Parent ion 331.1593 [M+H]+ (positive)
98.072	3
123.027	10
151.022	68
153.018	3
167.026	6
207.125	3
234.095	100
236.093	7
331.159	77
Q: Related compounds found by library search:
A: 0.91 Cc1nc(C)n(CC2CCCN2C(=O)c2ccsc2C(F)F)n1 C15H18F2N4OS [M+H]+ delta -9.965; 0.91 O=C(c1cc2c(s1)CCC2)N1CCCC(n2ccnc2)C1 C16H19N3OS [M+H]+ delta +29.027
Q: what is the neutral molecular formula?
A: C17H22N4OS
Q: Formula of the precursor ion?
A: C17H23N4OS+
Q: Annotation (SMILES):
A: Cc1nc(C)n(C2CCCN(C(=O)c3sccc3C3CC3)C2)n1
Q: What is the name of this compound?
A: 1-(3-cyclopropylthiophene-2-carbonyl)-3-(3,5-dimethyl-1H-1,2,4-triazol-1-yl)piperidine
Q: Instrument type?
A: Bruker timsTOF Pro 2
Q: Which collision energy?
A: 20 eV
Q: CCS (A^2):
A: 176.2
